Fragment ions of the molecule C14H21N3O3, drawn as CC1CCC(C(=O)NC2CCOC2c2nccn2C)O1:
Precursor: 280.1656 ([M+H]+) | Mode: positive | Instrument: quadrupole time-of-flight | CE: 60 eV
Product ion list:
67.054	42
83.060	69
85.064	64
95.060	39
97.076	43
107.060	31
109.040	38
109.076	58
121.076	55
123.092	100
150.103	61
151.087	28
Ion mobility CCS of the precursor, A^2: 163.7
